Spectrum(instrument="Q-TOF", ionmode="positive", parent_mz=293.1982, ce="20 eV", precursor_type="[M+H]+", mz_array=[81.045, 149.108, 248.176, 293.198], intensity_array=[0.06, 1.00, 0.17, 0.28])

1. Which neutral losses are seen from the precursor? CH3NO (formamide (or NH3 + CO)) to 248.176
2. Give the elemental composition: C15H24N4O2
3. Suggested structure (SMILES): n1(C2CCCC2)ccc(CN2CCOC(C)C2C(N)=O)n1
